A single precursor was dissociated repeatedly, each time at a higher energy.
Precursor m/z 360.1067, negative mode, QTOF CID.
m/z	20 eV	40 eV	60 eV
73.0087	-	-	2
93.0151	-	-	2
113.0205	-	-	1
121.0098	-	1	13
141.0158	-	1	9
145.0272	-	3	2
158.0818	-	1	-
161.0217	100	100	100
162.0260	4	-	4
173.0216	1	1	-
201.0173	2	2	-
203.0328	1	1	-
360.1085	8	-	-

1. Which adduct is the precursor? [M-H]-
2. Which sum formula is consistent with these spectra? C16H18F3NO5
3. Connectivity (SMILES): O=C(O)CN(C(=O)COc1cccc(C(F)(F)F)c1)C1CCOCC1
4. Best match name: 2-[N-(oxan-4-yl)-2-[3-(trifluoromethyl)phenoxy]acetamido]acetic acid
